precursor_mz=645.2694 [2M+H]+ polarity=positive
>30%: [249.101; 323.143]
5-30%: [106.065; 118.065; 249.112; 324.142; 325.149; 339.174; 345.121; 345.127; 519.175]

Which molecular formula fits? C19H18N2O3. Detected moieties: carboxylic acid; amide; benzene ring; indole. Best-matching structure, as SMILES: CC(Cc1ccc(NC(=O)c2cc3ccccc3[nH]2)cc1)C(=O)O. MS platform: Bruker timsTOF Pro 2. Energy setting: 40 eV. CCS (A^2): 241.8.
